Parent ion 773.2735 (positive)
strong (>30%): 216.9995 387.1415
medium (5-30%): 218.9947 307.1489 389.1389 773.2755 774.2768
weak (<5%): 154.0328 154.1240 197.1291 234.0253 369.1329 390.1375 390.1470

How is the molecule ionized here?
[2M+H]+
Elemental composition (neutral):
C17H26N2O4S2
Give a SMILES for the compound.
Cc1sc(C(=O)NC2CCC(=O)NC2C(C)(C)C)cc1CS(C)(=O)=O
Instrument:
Bruker timsTOF Pro 2
Which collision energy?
20/40/60 eV combined
CCS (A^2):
255.3
